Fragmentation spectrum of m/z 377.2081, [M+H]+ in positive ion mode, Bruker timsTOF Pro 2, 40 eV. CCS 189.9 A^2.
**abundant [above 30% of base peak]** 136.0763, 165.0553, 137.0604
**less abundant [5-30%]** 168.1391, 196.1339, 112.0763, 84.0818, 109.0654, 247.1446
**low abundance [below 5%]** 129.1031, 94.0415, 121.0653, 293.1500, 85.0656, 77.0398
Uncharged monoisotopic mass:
376.1998
Precursor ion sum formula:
C20H29N2O5+
Peak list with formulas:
196.1339 C11H18NO2+, 168.1391 C10H18NO+, 165.0553 C9H9O3+, 137.0604 C8H9O2+, 136.0763 C8H10NO+, 112.0763 C6H10NO+, 109.0654 C7H9O+, 84.0818 C5H10N+
Formula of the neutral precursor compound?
C20H28N2O5
What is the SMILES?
COc1ccc(C(NC(=O)C2CCCN(C(=O)C(C)(C)C)C2)C(=O)O)cc1
